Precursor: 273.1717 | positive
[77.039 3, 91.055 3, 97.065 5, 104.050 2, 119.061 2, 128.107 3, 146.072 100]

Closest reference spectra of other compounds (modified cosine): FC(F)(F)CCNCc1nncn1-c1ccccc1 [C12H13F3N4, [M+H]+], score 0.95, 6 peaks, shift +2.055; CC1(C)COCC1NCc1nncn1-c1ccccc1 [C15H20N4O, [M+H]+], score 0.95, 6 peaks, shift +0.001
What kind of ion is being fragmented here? [M+H]+
Possible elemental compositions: C15H20N4O (+2.6 ppm), C15H28S2 (+4.3 ppm), C14H24O5 (+7.5 ppm), C12H24N4OS (-9.8 ppm); 11 CHNOPSFCl formulas within 10 ppm
What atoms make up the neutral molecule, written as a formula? C15H20N4O
Q: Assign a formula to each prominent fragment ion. 146.072 C8H8N3+, 128.107 C7H14NO+, 97.065 C6H9O+
Report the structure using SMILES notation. CC1OCC(NCc2nncn2-c2ccccc2)C1C
MS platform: Bruker timsTOF Pro 2
Which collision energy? 40 eV
Collision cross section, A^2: 162.2
